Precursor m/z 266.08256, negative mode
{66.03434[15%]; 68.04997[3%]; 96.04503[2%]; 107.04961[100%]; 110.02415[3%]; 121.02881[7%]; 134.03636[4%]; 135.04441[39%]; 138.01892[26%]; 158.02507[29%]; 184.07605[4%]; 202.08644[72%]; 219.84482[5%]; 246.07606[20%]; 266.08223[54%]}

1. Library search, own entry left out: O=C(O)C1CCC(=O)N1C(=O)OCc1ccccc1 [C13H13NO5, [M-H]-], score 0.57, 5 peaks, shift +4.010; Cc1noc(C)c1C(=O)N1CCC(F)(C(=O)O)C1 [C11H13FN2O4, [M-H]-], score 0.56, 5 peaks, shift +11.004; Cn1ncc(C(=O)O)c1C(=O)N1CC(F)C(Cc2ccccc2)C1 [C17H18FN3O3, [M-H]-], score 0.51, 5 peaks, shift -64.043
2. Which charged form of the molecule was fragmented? [M-H]-
3. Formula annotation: C13H14FNO4
4. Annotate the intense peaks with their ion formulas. 246.07606 C13H12NO4-; 202.08644 C12H12NO2-; 138.01892 C6H4NO3-; 135.04441 C8H7O2-; 107.04961 C7H7O-
5. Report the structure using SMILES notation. C(OC(=O)N1CC(F)CC1C(=O)O)c1ccccc1
6. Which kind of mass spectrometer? Orbitrap ID-X
7. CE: NCE 20%
